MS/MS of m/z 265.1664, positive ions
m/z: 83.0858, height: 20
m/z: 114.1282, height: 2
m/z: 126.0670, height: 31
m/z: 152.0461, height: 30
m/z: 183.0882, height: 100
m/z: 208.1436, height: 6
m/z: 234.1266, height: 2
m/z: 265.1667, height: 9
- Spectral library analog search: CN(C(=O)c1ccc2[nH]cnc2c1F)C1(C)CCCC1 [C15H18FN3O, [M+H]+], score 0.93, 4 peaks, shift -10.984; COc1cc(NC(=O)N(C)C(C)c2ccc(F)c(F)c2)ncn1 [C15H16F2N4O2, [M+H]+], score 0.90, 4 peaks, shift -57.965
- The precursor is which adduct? [M+H]+
- Anyone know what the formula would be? C13H20N4O2
- Proposed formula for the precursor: C13H21N4O2+
- Identify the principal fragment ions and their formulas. 183.0882 C7H11N4O2+, 152.0461 C6H6N3O2+, 126.0670 C5H8N3O+
- Compound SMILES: COc1cc(NC(=O)N(C)C(C)C2(C)CC2)ncn1
- Instrument: Bruker timsTOF Pro 2
- Which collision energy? 20 eV
- CCS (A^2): 160.6
